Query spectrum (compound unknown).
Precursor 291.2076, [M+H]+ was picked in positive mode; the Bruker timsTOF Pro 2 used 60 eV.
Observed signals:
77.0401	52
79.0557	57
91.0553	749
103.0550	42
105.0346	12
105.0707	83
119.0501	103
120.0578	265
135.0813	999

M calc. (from [M+H]+): 291.2076 - 1.0073 = 290.2003 Da
Mass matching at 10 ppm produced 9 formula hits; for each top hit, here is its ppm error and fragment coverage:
C10H26N8S +0.7 ppm, 0%
C14H27FN2O3 -0.9 ppm, 5%
C17H26N2O2 +3.1 ppm, 64%
C12H27ClN6 +6.0 ppm, 5%
C10H23FN8O +8.4 ppm, 16%
The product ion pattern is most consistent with C17H26N2O2 (mass error +3.1 ppm, RDBE 6).
Fragments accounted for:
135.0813 C9H11O+, loss of C8H16N2O
120.0578 C8H8O+, loss of C9H19N2O
119.0501 C8H7O+, loss of C9H20N2O
105.0707 C8H9+, loss of C9H18N2O2
91.0553 C7H7+, loss of C10H20N2O2; benzyl/tropylium
79.0557 C6H7+, loss of C11H20N2O2
77.0401 C6H5+, loss of C11H22N2O2; phenyl
Structure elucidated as C(NC(C)=O)C1CCN(Cc2ccc(OC)c(C)c2)CC1; its formula is C17H26N2O2.
